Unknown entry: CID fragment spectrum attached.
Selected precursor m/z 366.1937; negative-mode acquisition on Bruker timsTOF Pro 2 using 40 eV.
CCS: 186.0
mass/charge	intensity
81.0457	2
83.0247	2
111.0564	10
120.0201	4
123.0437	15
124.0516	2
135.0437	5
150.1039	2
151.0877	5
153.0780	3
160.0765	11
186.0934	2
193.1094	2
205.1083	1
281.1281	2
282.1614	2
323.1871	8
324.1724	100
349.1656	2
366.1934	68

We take [M-H]-, so the intact neutral weighs 366.1937 + 1.0073 = 367.2010 Da.
Candidates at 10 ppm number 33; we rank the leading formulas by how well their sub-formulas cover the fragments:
C20H25N5O2 +0.4 ppm, 100%
C17H26FN5O3 -2.7 ppm, 98%
C18H30N3O3P -4.1 ppm, 97%
Candidate C20H25N5O2 preferred (+0.4 ppm, RDBE 11); candidates such as C17H26FN5O3 achieve the same coverage only with more heteroatom kinds.
Assign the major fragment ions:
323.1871 C19H23N4O-, loss of isocyanic acid (CHNO)
160.0765 C10H10NO-, loss of C10H14N4O
153.0780 C6H9N4O-, loss of C14H15NO
120.0201 C5H2N3O-, loss of C15H22N2O
111.0564 C5H7N2O-, loss of C15H17N3O
Fragment-to-structure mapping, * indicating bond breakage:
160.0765 *N(*)C(=O)c1cccc2c1CCC2
153.0780 *N(C)Cc1cc(=O)[nH]c(N)n1
111.0564 *Cc1cc(=O)[nH]c(*)n1
Hence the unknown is CN(Cc1cc(=O)[nH]c(N)n1)C1CCN(C(=O)c2cccc3c2CCC3)C1, corresponding to C20H25N5O2.
